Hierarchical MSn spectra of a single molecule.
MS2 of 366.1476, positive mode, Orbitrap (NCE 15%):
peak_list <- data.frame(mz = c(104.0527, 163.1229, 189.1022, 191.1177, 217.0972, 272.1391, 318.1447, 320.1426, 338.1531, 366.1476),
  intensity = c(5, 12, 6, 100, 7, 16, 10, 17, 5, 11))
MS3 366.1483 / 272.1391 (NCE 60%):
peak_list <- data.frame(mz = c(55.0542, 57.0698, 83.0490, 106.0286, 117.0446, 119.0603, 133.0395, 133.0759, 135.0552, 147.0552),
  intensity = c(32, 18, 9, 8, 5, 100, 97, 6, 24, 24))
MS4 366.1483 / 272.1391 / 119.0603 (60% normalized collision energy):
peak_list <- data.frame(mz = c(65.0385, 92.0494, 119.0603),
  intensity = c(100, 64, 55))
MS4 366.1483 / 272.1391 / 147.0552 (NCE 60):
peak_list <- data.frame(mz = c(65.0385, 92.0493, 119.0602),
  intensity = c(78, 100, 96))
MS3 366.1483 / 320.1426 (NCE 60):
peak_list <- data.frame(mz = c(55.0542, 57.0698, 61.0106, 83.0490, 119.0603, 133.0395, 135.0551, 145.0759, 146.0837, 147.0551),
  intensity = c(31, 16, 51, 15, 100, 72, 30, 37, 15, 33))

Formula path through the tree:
C17H24N3O4S+, minus C2H6O2S gives C15H18N3O2+, minus C8H11NO2 gives C7H7N2+
C17H24N3O4S+, minus C2H6O2S gives C15H18N3O2+, minus C7H11NO gives C8H7N2O+
C17H24N3O4S+, minus CH2O2 gives C16H22N3O2S+
Adduct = [M+H]+
Formula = C17H23N3O4S
Smiles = CSCCC(NC(=O)N1c2ccccc2NC(=O)C1C(C)C)C(=O)O
